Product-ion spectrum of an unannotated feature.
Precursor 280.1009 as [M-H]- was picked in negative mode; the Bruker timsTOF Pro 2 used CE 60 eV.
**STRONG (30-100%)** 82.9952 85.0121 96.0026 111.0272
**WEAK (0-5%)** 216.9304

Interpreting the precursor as [M-H]- gives M = 280.1009 + 1.0073, i.e. 281.1082 Da.
Elemental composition C14H19NO3S (-1.4 ppm, RDBE 6), picked from 20 formulas within 10 ppm.
Working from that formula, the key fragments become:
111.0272 C6H7S-, loss of C8H11NO3
96.0026 C5H4S-, loss of C9H14NO3
85.0121 C4H5S-, loss of C10H13NO3
82.9952 C4H3S-, loss of C10H15NO3
Taken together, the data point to CCc1ccsc1C(=O)NC1CCC(C(=O)O)CC1 (C14H19NO3S).
